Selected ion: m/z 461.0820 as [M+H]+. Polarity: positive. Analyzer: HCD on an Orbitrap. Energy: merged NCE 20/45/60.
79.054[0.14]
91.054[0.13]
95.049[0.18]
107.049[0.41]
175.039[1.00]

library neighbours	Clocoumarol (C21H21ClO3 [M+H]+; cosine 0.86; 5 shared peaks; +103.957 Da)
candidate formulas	C21H14F6O5 (+0.4 ppm), C13H25Cl2F2N2O7P (+0.6 ppm), C12H17ClF3N8O4P (-0.8 ppm); 208 CHNOPSFCl formulas within 5 ppm
formula	C21H14F6O5
fragments	175.039 C10H7O3+, 107.049 C7H7O+, 95.049 C6H7O+
diagnostic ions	91.054 = benzyl/tropylium
class	Hydroxycoumarins
name	Tecarfarin
smiles	CC(OC(=O)c1ccc(Cc2c(O)c3ccccc3oc2=O)cc1)(C(F)(F)F)C(F)(F)F
